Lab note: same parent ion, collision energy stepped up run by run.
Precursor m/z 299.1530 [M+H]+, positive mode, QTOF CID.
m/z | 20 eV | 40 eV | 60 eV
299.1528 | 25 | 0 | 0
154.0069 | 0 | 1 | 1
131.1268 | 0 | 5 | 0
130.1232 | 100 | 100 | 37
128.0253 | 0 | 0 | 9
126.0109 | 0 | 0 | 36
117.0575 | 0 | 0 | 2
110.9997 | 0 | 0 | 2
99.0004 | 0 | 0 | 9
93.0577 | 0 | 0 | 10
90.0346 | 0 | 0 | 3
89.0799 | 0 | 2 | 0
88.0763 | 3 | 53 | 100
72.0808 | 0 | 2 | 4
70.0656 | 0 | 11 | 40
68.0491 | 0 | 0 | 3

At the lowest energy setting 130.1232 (C7H16NO+) is the base peak; at the highest, 88.0763 (C4H10NO+) is.
Fragment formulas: 130.1232 C7H16NO+, 126.0109 C6H5ClN+, 93.0577 C6H7N+, 88.0763 C4H10NO+, 70.0656 C4H8N+
Candidate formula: C15H23ClN2O2
SMILES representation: CC(O)CN(CCC(=O)Nc1ccccc1Cl)C(C)C
